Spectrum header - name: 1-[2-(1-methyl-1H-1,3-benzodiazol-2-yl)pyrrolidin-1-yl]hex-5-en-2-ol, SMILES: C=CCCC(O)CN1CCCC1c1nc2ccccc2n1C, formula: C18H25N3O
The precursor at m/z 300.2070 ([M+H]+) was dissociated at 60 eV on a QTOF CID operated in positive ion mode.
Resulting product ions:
70.0653  36%
77.0386  4%
79.0545  14%
81.0696  8%
82.0651  3%
83.0734  5%
84.0810  11%
92.0498  31%
108.0810  4%
118.0531  4%
133.0767  100%
168.1387  47%
Ion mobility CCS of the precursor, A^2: 172.9
